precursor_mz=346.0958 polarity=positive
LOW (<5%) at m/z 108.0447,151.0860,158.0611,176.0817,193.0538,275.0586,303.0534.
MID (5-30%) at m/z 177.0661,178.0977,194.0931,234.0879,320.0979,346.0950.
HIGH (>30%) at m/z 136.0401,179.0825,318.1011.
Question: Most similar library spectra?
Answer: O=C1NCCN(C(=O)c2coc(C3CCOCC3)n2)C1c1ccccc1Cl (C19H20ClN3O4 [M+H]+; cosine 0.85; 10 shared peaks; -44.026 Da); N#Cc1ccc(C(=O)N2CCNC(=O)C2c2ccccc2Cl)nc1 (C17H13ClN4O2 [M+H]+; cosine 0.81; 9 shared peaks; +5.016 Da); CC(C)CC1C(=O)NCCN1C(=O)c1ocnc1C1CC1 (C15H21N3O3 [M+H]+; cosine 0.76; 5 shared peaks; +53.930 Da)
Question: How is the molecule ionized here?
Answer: [M+H]+
Question: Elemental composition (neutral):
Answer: C17H16ClN3O3
Question: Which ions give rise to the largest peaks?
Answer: 318.1011 C16H17ClN3O2+; 234.0879 C11H12N3O3+; 194.0931 C9H12N3O2+; 178.0977 C9H12N3O+; 136.0401 C7H6NO2+
Question: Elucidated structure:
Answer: O=C1NCCN(C(=O)c2ncoc2C2CC2)C1c1ccccc1Cl
Question: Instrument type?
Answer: Bruker timsTOF Pro 2
Question: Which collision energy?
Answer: 20 eV
Question: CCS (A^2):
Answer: 173.3
